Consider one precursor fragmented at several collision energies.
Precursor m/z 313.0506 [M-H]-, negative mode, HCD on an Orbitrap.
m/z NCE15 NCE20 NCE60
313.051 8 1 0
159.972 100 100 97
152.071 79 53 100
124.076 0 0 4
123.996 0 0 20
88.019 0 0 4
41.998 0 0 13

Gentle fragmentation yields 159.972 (C6H4Cl2N-) as the main ion, while stronger fragmentation makes 152.071 (C8H10NO2-) the main ion.
1. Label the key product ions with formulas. 159.972 C6H4Cl2N-, 152.071 C8H10NO2-, 123.996 C6H3ClN-, 41.998 CNO-
2. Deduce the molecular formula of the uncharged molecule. C14H16Cl2N2O2
3. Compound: Lu AF21934
4. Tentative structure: NC(=O)C1CCCCC1C(=O)Nc1ccc(Cl)c(Cl)c1
